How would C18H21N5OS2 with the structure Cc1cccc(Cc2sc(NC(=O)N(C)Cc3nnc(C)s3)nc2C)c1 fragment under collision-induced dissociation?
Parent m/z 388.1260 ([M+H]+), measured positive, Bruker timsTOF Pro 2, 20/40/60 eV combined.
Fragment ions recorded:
85.970 ... 2 / 101.017 ... 70 C3H5N2S+ / 105.070 ... 20 C8H9+ / 128.063 ... 3 / 144.060 ... 70 C5H10N3S+ / 146.056 ... 4 / 149.042 ... 3 / 245.075 ... 100 C13H13N2OS+ / 247.072 ... 7
Ion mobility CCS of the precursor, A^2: 196.7
